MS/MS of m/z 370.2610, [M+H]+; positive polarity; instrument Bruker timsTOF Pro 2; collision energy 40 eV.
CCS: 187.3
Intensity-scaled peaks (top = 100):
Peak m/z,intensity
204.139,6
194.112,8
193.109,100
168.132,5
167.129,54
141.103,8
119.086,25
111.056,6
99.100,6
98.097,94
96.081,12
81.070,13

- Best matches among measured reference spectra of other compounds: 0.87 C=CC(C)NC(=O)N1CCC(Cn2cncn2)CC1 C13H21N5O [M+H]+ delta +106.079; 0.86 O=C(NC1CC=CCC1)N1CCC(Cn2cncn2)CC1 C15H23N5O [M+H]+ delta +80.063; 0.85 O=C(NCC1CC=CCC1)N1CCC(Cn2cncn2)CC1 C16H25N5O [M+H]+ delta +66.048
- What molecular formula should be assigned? C21H31N5O
- Precursor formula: C21H32N5O+
- Which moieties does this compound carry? urea, benzene ring, piperidine
- Candidate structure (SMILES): CCc1ccc(C(C)(C)CNC(=O)N2CCCC(Cn3ccnn3)C2)cc1
